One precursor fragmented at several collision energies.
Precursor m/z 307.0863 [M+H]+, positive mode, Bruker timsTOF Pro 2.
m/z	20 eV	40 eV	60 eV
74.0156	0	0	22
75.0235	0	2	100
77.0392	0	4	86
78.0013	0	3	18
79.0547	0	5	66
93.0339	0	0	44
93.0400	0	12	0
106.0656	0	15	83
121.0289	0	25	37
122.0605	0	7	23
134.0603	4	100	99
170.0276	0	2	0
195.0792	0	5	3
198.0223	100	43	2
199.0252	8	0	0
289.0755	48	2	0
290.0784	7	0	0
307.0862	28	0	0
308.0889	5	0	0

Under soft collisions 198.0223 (C8H8NO3S+) leads; under hard collisions 75.0235 (C6H3+) leads.
fragments	289.0755 C13H13N4O2S+, 198.0223 C8H8NO3S+, 134.0603 C8H8NO+, 122.0605 C7H8NO+, 106.0656 C7H8N+, 79.0547 C6H7+, 78.0013 CH4NOS+, 77.0392 C6H5+
formula	C13H14N4O3S
smiles	c1ccnc(CNC(=O)c2ccc(S(=O)(=O)NC)cc2)n1
